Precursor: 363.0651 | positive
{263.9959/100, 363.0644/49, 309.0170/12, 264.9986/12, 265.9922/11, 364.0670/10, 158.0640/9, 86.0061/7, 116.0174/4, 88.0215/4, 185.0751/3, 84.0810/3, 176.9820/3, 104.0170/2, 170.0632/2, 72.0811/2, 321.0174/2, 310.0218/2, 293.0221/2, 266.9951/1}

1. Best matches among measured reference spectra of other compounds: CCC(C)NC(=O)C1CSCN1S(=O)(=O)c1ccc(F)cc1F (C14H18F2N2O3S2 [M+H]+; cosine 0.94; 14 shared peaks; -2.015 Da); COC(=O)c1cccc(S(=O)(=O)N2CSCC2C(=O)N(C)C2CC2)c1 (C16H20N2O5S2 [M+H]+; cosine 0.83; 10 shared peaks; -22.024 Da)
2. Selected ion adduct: [M+H]+
3. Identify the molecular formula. C14H16F2N2O3S2
4. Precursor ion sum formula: C14H17F2N2O3S2+
5. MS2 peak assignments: 309.0170 C10H11F2N2O3S2+; 263.9959 C9H8F2NO2S2+; 158.0640 C7H12NOS+
6. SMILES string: O=C(NCC1CC1)C1CSCN1S(=O)(=O)c1cc(F)cc(F)c1
7. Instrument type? Bruker timsTOF Pro 2
8. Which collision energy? 20 eV
9. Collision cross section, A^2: 176.7
